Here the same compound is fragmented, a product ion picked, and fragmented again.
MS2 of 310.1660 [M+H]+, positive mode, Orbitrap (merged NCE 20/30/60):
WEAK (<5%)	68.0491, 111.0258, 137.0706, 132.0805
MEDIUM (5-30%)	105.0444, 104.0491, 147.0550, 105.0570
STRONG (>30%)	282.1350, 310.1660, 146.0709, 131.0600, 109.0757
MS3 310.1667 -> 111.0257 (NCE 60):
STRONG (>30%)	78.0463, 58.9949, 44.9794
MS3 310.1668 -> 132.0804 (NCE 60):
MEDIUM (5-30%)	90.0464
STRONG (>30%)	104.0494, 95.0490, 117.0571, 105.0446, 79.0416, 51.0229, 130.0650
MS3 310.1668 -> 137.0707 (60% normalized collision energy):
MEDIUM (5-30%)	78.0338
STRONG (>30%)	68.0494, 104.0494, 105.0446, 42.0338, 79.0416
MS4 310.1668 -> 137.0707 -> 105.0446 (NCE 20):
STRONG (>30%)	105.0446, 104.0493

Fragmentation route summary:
C17H20N5O+ -(C8H10N4O)-> C9H10N+
C17H20N5O+ -(C10H11N3)-> C7H9N2O+ -(CH4O)-> C6H5N2+
1. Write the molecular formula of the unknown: C17H19N5O
2. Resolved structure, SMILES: Cc1nn(C)cc1Cc1nc(C2(c3ccncc3)CCC2)no1
